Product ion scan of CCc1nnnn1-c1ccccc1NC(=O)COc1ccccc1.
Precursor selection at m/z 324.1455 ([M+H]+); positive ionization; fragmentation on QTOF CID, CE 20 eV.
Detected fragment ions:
77.0395   71 "C6H5+"; 107.0497   344 "C7H7O+"; 119.0610   113; 146.0719   108; 147.0561   394; 160.0908   90; 161.0953   374; 162.1026   217; 172.0877   289; 173.0716   76; 174.1033   999; 185.0955   73; 202.0985   88; 253.1346   85; 278.1299   206; 324.1458   145 "C17H18N5O2+"
